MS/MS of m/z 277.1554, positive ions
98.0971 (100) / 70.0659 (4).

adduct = [M+H]+
neutral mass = 276.1474
formula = C15H20N2O3
fragments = 98.0971 C6H12N+, 70.0659 C4H8N+
smiles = C(=O)(O)c1cc(NC(=O)C2CCCCN2C)ccc1C
instrument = Bruker timsTOF Pro 2
collision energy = 40 eV
ccs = 166.4
